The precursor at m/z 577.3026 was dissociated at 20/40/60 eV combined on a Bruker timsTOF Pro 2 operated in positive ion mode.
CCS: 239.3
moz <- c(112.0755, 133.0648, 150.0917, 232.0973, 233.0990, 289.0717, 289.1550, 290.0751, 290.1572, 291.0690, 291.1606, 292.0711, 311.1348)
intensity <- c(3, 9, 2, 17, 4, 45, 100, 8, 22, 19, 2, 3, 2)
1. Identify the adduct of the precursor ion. [2M+H]+
2. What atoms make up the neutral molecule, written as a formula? C16H20N2O3
3. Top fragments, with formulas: 289.1550 C16H21N2O3+, 232.0973 C13H14NO3+, 133.0648 C9H9O+, 112.0755 C6H10NO+
4. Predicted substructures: amide; lactam; benzene ring
5. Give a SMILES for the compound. CCN1CC(C(=O)NC2COc3ccccc3C2)CC1=O
